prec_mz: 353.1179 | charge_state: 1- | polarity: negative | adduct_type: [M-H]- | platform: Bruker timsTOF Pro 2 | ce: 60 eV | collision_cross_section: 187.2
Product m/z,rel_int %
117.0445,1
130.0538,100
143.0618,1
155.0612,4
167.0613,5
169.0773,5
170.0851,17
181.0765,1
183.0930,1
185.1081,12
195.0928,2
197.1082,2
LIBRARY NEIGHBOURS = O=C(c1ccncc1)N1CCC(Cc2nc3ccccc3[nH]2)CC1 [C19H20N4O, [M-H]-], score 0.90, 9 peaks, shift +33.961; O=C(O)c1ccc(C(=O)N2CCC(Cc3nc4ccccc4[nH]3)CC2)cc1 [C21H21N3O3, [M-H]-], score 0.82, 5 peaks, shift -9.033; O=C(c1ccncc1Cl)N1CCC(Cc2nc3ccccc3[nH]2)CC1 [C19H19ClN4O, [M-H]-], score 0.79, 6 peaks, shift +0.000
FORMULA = C19H19ClN4O
GROUPS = amide, benzene ring, pyridine, piperidine, imidazole, aryl chloride
SMILES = O=C(c1ccc(Cl)cn1)N1CCC(Cc2nc3ccccc3[nH]2)CC1
